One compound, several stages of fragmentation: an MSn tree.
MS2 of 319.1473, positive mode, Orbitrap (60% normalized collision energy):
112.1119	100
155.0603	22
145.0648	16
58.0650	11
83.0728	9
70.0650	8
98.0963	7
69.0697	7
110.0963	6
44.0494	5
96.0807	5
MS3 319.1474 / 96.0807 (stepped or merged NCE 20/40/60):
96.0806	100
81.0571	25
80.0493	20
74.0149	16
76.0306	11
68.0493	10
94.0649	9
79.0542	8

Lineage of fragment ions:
C17H23N2O2S+, minus C11H13NO2S gives C6H10N+
- What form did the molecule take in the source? [M+H]+
- Elemental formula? C17H22N2O2S
- Top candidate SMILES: C1CC(CNS(=O)(=O)c2cccc3ccccc23)CCN1C
